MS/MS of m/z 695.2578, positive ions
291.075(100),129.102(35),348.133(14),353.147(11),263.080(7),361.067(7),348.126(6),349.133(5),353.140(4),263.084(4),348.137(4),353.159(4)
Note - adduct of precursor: [2M+H]+. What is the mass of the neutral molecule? 347.1257. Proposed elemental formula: C15H17F4N3O2. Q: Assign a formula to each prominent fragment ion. 348.133 C15H18F4N3O2+; 291.075 C12H11F4N2O2+; 263.080 C11H11F4N2O+; 129.102 C6H13N2O+. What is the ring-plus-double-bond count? 7. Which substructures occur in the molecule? amide, aniline nitrogen, benzene ring, trifluoromethyl, aryl fluoride. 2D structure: CN(CC(=O)NC1CC1)C(=O)CNc1ccc(F)c(C(F)(F)F)c1. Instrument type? Bruker timsTOF Pro 2. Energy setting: 40 eV. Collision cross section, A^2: 243.2.
